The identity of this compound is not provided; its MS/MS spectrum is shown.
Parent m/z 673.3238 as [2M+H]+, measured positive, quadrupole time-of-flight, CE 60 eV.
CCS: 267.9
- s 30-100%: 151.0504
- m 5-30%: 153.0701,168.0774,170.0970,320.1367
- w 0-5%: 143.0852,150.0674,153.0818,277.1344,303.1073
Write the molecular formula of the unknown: C19H20N4O2
Annotated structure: NCC(NC(=O)c1cc2n(n1)CCCO2)c1ccc2ccccc2c1
Which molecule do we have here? N-[2-amino-1-(naphthalen-2-yl)ethyl]-5H,6H,7H-pyrazolo[3,2-b][1,3]oxazine-2-carboxamide
